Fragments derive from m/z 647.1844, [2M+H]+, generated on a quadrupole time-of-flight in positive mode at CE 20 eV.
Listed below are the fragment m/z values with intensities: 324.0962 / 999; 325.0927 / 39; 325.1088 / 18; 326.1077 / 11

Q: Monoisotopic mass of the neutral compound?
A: 323.0882
Q: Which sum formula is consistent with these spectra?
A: C15H12F3N3O2
Q: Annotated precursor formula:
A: C30H25F6N6O4+
